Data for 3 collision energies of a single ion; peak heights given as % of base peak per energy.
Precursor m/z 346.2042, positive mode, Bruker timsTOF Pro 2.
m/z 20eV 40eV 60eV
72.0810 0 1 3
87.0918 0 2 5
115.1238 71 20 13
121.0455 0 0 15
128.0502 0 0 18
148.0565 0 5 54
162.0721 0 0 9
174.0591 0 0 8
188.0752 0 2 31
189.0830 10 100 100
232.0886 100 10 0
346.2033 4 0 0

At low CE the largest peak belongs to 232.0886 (C12H11FN3O+); by high CE, 189.0830 (C11H10FN2+) is largest.
adduct	[M+H]+
fragments	232.0886 C12H11FN3O+; 189.0830 C11H10FN2+; 188.0752 C11H9FN2+; 115.1238 C6H15N2+
formula	C18H24FN5O
smiles	C1CCN(C)CCN1C(=O)NC(c1ccc(F)cc1)c1nccn1C
name	N-[(4-fluorophenyl)(1-methyl-1H-imidazol-2-yl)methyl]-4-methyl-1,4-diazepane-1-carboxamide
